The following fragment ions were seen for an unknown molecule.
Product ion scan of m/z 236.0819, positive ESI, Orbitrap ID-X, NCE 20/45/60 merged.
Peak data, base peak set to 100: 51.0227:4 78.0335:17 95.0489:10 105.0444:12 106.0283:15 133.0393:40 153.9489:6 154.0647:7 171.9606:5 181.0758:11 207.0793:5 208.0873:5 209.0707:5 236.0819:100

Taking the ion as [M+H-H2O]+, the neutral mass is 236.0819 + 17.0033 = 253.0852 Da.
A 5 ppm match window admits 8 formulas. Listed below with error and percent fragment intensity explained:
C14H11N3O2 +0.2 ppm, 93%
C6H13ClFN7O -0.9 ppm, 52%
C11H12FN3O3 -4.3 ppm, 81%
Given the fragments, C14H11N3O2 is the most plausible formula (+0.2 ppm; RDBE 11).
Going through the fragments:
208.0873 C13H10N3+, loss of carbon monoxide (CO)
207.0793 C13H9N3+, loss of CHO
78.0335 C5H4N+, loss of C9H6N2O
51.0227 C4H3+, loss of C10H7N3O
Our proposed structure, O=C(O)c1c[nH]cc1-c1cnn(-c2ccccc2)c1, matches the formula C14H11N3O2.
